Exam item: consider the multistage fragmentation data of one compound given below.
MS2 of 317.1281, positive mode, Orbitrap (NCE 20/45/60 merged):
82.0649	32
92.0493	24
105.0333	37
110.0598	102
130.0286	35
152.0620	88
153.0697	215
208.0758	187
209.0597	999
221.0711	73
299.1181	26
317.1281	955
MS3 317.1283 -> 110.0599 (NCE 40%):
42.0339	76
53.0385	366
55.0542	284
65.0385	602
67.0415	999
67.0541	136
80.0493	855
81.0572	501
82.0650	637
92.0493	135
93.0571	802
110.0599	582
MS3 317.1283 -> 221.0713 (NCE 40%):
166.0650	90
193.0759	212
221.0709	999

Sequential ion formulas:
C20H17N2O2+ -(C6H8O)-> C14H9N2O+
1. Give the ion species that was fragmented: [M+H]+
2. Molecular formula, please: C20H16N2O2
3. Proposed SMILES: O=C(NCc1cccnc1)c1ccccc1C(=O)c1ccccc1
